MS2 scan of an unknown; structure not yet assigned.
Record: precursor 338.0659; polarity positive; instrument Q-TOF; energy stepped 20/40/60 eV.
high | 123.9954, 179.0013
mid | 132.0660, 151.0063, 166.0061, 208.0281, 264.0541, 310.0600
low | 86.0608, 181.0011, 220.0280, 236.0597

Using [M+H]+, the arithmetic 338.0659 - 1.0073 gives 337.0586 Da for M.
Of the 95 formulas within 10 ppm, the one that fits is C13H12ClN5O4 (+2.5 ppm, RDBE 10).
Diagnostic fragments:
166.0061 C8H5ClNO+, loss of C5H8N4O3
132.0660 C5H10NO3+, loss of C8H3ClN4O
123.9954 C6H3ClN+, loss of C7H10N4O4
86.0608 C4H8NO+, loss of C9H5ClN4O3
Rough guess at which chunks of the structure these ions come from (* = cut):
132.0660 *N1CCOC(C(=O)O)C1
86.0608 *C1CN(*)CCO1
Our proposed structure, O=C(O)C1CN(C(=O)c2cc(Cl)ccc2-n2cnnn2)CCO1, matches the formula C13H12ClN5O4.
